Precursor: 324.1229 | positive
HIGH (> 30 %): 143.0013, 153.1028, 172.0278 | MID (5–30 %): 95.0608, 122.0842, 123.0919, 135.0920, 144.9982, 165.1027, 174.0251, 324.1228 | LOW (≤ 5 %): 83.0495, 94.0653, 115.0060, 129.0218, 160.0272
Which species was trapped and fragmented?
[M+H]+
Neutral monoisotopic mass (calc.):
323.1149
Formula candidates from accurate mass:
C14H18ClN5O2 (+2.2 ppm), C17H14FN5O (-8.1 ppm), C9H20F3N3O4S (+9.2 ppm); 52 CHNOPSFCl formulas within 10 ppm
State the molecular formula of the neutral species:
C14H18ClN5O2
Detected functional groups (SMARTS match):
methoxy; pyrazole; pyrimidine; aryl chloride
Substance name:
5-chloro-2-methoxy-N-{[(2R,3S)-2-(1-methyl-1H-pyrazol-5-yl)oxolan-3-yl]methyl}pyrimidin-4-amine
Output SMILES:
COc1ncc(Cl)c(NCC2CCOC2c2ccnn2C)n1
Instrument:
Bruker timsTOF Pro 2
Collision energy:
stepped 20/40/60 eV
CCS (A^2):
170.4
